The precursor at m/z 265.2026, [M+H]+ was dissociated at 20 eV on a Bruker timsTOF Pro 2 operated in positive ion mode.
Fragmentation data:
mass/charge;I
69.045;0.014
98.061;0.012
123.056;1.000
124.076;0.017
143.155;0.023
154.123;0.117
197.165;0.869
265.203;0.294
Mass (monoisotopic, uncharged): 264.1950. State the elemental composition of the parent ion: C14H25N4O+. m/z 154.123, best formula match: C9H16NO+. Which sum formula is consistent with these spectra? C14H24N4O. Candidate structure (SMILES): CC(C)CN1CCN(C(=O)CCn2cccn2)CC1.
